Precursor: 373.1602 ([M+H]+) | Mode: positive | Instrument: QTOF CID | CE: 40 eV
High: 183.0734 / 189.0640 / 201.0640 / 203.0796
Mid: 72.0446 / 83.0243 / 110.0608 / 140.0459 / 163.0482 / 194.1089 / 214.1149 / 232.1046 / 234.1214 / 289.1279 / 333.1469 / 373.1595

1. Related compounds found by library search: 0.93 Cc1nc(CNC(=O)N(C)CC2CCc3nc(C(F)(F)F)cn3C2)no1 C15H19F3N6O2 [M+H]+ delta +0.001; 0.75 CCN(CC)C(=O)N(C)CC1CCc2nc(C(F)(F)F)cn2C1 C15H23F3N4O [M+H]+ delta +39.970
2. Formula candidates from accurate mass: C10H22F6N6S (-0.4 ppm), C15H30FO5PS (-1.7 ppm), C15H19F3N6O2 (+2.1 ppm), C11H26Cl2N8O2 (-7.1 ppm), C22H25ClO3 (+9.9 ppm); 96 CHNOPSFCl formulas within 10 ppm
3. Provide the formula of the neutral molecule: C15H19F3N6O2
4. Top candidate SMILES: Cc1noc(CNC(=O)N(C)CC2CCc3nc(C(F)(F)F)cn3C2)n1
